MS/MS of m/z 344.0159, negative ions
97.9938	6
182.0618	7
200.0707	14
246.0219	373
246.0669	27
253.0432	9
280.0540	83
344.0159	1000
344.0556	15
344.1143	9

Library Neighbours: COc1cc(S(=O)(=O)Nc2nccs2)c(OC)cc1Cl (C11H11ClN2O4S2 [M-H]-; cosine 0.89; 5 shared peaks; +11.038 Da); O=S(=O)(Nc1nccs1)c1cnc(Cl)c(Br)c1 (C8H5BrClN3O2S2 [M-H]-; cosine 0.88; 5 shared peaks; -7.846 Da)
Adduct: [M-H]-
Formula: C15H11N3O3S2
Fragments: 246.0219 C12H8NO3S-
Groups: lactam; sulfonamide; benzene ring; thiazole
Smiles: CN1C(=O)c2cccc3c(S(=O)(=O)Nc4nccs4)ccc1c23
Instrument: Orbitrap ID-X
Collision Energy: 20% (normalized)
